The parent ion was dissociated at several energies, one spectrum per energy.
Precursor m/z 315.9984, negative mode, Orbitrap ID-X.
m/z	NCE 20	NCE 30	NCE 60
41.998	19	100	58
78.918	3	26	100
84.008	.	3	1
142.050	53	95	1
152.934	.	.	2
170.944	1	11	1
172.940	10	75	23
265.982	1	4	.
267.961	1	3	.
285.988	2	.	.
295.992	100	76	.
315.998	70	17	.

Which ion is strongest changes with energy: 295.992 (C12H11BrNO3-) at the low end, 78.918 (Br-) at the high end.
Give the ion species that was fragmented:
[M-H]-
Fragment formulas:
295.992 C12H11BrNO3-, 172.940 C6H3BrF-, 142.050 C6H8NO3-, 78.918 Br-, 41.998 CNO-
Assigned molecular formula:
C12H13BrFNO3
Which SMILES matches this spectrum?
O=C(NC1(CO)CCOC1)c1ccc(Br)cc1F
